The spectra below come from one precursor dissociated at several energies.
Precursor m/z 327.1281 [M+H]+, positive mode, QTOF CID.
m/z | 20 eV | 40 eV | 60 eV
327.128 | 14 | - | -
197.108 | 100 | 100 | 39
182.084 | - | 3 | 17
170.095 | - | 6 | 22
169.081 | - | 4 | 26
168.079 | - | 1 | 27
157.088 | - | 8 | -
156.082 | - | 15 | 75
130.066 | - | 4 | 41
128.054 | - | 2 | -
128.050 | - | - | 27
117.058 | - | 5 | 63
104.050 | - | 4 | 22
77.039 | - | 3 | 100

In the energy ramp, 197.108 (C13H13N2+) starts as the base peak and 77.039 (C6H5+) ends as it.
{"fragments": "197.108 C13H13N2+; 182.084 C12H10N2+; 168.079 C12H10N+; 104.050 C7H6N+; 77.039 C6H5+", "formula": "C17H18N4OS", "smiles": "Cc1nc(CSCc2nn(-c3ccccc3)c3c2CCC3)no1"}
